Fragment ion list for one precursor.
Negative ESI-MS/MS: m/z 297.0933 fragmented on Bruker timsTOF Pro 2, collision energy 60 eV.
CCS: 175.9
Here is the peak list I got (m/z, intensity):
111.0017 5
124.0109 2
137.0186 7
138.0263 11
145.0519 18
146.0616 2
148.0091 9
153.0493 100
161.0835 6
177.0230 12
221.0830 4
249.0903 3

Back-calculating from [M-H]-, 297.0933 + 1.0073 yields a neutral mass of 298.1006 Da.
There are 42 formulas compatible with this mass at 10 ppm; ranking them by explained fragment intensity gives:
C14H14N6S +1.7 ppm, 100%
C11H15FN6OS -2.1 ppm, 100%
C12H16FN4O2P +3.6 ppm, 100%
C13H18N2O4S +6.2 ppm, 100%
Candidate C14H14N6S preferred (+1.7 ppm, RDBE 11); candidates such as C13H18N2O4S achieve the same coverage only with more heteroatom kinds.
What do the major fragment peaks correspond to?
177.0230 C7H5N4S-, loss of C7H8N2
153.0493 C7H9N2S-, loss of C7H4N4
145.0519 C7H5N4-, loss of C7H8N2S
138.0263 C6H6N2S-, loss of C8H7N4
137.0186 C6H5N2S-, loss of C8H8N4
111.0017 C4H3N2S-, loss of C10H10N4
So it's CC(C)c1nccc(Sc2nnc(-c3ccncc3)[nH]2)n1, which fits C14H14N6S.
